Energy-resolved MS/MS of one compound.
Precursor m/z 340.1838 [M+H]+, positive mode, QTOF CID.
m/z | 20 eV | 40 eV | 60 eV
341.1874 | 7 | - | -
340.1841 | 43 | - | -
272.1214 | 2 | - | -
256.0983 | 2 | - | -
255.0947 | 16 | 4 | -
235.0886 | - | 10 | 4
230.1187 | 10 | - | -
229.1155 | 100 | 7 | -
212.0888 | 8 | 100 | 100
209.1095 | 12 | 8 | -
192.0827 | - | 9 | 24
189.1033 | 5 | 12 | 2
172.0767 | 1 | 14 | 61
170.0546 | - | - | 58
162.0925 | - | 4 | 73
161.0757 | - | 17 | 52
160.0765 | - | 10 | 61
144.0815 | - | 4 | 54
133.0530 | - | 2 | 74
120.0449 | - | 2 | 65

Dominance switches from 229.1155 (C11H15F2N2O+) to 212.0888 (C11H12F2NO+) across the collision energy range.
{"formula": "C17H23F2N3O2", "smiles": "CC1(NC(=O)NC2CCN(c3ccccc3OC(F)F)C2)CCC1"}
